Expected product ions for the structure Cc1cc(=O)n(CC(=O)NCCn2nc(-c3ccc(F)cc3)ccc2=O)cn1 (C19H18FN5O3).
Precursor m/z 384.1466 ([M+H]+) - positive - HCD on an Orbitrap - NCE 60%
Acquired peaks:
55.0177 100
67.0177 3
84.0442 6
95.0603 7
111.0552 22
123.0552 54
141.0657 57
151.0501 54
217.0773 24
